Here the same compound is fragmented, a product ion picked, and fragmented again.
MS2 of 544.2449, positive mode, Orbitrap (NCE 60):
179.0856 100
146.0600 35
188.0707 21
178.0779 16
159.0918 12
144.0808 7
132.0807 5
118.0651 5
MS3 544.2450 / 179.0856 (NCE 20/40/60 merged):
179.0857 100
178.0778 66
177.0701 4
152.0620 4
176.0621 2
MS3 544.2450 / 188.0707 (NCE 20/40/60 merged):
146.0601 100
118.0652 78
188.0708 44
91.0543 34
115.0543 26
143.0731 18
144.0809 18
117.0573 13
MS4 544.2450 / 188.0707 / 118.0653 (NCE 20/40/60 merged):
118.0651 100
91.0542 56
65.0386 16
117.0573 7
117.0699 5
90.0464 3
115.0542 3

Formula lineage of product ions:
C31H34N3O6+, minus C17H23N3O6 gives C14H11+
C31H34N3O6+, minus C20H24N2O4 gives C11H10NO2+, minus C3H2O2 gives C8H8N+
Question: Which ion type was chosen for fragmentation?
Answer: [M+NH4]+
Question: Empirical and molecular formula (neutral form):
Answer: C31H30N2O6
Question: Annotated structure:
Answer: c1ccc2c(CC(NC(=O)OCC3c4ccccc4-c4ccccc43)C(=O)O)cn(C(=O)OC(C)(C)C)c2c1
Question: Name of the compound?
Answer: Fmoc-D-Trp(Boc)-OH
